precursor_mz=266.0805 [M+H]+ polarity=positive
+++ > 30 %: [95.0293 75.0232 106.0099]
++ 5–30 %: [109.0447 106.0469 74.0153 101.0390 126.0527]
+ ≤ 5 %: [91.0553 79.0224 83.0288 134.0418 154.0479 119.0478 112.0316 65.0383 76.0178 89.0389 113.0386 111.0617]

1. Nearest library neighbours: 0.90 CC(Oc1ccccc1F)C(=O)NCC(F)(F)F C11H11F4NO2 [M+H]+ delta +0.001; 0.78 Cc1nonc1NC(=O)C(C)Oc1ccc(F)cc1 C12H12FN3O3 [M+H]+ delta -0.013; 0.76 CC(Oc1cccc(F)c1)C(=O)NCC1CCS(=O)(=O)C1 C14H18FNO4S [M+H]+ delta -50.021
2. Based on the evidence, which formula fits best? C11H11F4NO2
3. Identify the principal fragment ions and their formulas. 126.0527 C4H7F3N+; 109.0447 C7H6F+; 106.0469 C4H6F2N+; 106.0099 C3H2F2NO+; 101.0390 C8H5+; 95.0293 C6H4F+; 75.0232 C6H3+; 74.0153 C6H2+
4. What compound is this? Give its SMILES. CC(Oc1cccc(F)c1)C(=O)NCC(F)(F)F
5. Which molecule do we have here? 2-(3-fluorophenoxy)-N-(2,2,2-trifluoroethyl)propanamide
6. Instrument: Bruker timsTOF Pro 2
7. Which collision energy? 60 eV
8. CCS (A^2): 153.7
